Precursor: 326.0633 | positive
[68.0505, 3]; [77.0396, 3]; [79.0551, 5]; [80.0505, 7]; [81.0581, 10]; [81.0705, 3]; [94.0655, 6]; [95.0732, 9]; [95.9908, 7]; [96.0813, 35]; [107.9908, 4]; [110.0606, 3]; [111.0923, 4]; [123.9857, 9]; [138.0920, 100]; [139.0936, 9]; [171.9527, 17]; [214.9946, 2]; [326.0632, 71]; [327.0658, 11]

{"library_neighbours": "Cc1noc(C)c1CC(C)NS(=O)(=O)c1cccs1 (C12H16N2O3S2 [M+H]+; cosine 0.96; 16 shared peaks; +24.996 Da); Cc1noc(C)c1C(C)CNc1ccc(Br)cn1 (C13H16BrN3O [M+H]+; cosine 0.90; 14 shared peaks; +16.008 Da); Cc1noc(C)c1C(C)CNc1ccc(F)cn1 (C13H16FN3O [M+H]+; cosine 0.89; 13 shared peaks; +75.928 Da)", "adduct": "[M+H]+", "formula": "C13H15N3O3S2", "fragments": "171.9527 C5H2NO2S2+; 138.0920 C8H12NO+; 107.9908 C5H2NS+; 96.0813 C6H10N+; 95.0732 C6H9N+; 94.0655 C6H8N+; 81.0581 C5H7N+; 80.0505 C5H6N+", "smiles": "Cc1noc(C)c1CC(C)NS(=O)(=O)c1ccc(C#N)s1", "instrument": "Bruker timsTOF Pro 2", "collision_energy": "20/40/60 eV combined", "ccs": "173.0"}
